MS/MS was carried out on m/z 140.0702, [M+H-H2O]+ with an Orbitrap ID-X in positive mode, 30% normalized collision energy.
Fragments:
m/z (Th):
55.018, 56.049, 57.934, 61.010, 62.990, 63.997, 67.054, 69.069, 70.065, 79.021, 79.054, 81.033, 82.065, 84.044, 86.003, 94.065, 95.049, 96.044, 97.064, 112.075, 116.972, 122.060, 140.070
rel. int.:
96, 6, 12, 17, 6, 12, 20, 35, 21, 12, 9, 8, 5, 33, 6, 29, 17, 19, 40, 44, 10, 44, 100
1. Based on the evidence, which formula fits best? C7H11NO3
2. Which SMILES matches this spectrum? O=C(O)CCC1CCC(=O)N1
